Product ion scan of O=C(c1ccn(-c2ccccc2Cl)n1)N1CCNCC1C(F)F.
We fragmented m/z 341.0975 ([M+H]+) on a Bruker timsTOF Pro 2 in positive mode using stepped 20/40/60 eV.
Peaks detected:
Mass, rel. int.
114.034, 0.05
115.042, 0.06
141.045, 0.06
142.053, 0.40
205.017, 1.00
248.059, 0.05
341.099, 0.32
Collision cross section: 173.9
